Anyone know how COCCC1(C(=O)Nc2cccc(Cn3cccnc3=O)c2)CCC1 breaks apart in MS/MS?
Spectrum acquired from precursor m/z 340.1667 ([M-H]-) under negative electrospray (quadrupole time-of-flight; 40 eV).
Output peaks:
Mass = 95.026, 211.087, 226.062, 253.097, 278.094, 280.110, 306.125, 308.141
Intensity = 1.000, 0.040, 0.119, 0.037, 0.237, 0.959, 0.140, 0.103
